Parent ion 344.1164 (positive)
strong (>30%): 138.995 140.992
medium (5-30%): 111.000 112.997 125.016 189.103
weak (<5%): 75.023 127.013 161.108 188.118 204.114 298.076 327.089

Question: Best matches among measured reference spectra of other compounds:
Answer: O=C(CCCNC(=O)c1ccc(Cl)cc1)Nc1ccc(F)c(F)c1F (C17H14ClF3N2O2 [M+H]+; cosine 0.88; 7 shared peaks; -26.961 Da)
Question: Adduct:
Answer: [M+H]+
Question: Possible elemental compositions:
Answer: C9H20ClFN7O2P (+0.8 ppm), C18H18ClN3O2 (+1.1 ppm), C15H19ClFN3O3 (-2.3 ppm), C9H22N5O5PS (+3.5 ppm), C9H19F2N7OS2 (+8.9 ppm); 66 CHNOPSFCl formulas within 10 ppm
Question: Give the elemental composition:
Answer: C18H18ClN3O2
Question: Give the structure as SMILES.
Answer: NC(=O)c1ccc(N2CCCC2)c(NC(=O)c2ccc(Cl)cc2)c1
Question: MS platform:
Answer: Bruker timsTOF Pro 2
Question: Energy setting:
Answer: 40 eV
Question: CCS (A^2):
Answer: 185.1
